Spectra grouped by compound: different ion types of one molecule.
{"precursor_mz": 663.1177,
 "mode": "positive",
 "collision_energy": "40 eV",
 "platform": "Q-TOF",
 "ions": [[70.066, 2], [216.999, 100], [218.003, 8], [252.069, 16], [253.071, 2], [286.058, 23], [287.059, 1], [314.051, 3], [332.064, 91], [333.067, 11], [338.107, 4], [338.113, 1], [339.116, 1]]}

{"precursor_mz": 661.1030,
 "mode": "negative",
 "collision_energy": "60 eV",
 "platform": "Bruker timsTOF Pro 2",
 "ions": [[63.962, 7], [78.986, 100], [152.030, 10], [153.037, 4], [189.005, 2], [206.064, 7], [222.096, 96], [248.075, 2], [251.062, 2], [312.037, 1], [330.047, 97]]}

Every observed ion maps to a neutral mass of 331.0552 from 663.1177 as [2M+H]+; 331.0551 from 661.1030 as [2M-H]-.
Top-ranked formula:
C13H17NO5S2
Assign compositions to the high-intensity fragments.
from the [2M+H]+ precursor, 314.051 C13H16NO4S2+, 286.058 C12H16NO3S2+, 252.069 C12H14NO3S+, 216.999 C8H9O3S2+
Elucidated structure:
C1CCN(C(=O)c2cc(CS(C)(=O)=O)c(C)s2)C1C(=O)O
